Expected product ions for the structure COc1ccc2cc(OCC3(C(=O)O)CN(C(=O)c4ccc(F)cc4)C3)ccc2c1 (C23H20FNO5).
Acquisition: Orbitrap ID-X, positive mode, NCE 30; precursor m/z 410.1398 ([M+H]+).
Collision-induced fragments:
{"mz": [253.0868, 241.0866, 225.0916, 213.0916, 126.0911, 123.0239, 95.0853], "RelativeIntensity": [3, 11, 55, 4, 2, 100, 2], "annotation": ["", "", "C15H13O2+", "C14H13O2+", "", "C7H4FO+", ""]}
